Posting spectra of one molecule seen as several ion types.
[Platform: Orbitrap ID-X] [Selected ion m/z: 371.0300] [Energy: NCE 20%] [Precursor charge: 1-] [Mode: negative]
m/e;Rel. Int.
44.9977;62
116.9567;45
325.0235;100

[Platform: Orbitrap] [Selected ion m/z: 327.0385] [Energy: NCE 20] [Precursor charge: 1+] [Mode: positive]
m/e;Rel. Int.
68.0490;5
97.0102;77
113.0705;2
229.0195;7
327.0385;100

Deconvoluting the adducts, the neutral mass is 326.0318 from 371.0300 as [M+HCOO]-; 326.0312 from 327.0385 as [M+H]+.
1. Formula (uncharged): C14H15ClN2OS2
2. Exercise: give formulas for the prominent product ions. from the [M+HCOO]- precursor, 325.0235 C14H14ClN2OS2-, 116.9567 C4H2ClS-
3. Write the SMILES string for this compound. C1C(NC(=O)c2ccc(Cl)s2)CCN1Cc1ccsc1
